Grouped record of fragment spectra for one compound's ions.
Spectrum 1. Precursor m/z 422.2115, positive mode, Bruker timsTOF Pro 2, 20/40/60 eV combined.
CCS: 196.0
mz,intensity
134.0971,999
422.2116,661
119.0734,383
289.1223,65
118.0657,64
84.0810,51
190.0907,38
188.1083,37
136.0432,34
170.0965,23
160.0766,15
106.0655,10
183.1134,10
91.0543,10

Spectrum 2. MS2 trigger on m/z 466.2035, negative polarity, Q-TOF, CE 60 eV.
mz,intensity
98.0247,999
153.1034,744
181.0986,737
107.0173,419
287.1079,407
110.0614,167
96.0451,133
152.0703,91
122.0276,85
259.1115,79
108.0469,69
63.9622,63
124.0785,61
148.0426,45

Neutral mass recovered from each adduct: 421.2042 from 422.2115 as [M+H]+, 421.2053 from 466.2035 as [M+HCOO]-.
Formula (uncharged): C21H31N3O4S
Which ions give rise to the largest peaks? from the [M+HCOO]- precursor, 181.0986 C9H13N2O2-, 153.1034 C8H13N2O-, 110.0614 C6H8NO-, 107.0173 C3H7O2S-, 98.0247 C4H4NO2-
Connectivity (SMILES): CCCS(=O)(=O)N1CCC(NC(=O)C2CC(=O)N(c3ccccc3CC)C2)CC1
